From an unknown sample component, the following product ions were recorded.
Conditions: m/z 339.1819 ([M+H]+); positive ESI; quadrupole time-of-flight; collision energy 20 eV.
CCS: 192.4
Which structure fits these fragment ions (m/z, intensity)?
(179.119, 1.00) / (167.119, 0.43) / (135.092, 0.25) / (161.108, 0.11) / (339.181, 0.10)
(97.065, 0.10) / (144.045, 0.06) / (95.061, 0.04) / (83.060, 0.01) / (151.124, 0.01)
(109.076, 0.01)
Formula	C19H22N4O2
Smiles	Cc1cc(C#N)ccc1C(=O)NCC1CCCOC1c1cnn(C)c1
